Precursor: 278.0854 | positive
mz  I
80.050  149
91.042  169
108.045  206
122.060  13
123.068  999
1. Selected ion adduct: [M+H]+
2. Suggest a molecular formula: C14H15NO3S
3. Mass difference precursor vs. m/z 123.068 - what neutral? C7H7O2S
4. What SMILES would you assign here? COc1cccc(S(=O)Cc2cccc(OC)n2)c1
5. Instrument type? Bruker timsTOF Pro 2
6. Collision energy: 40 eV
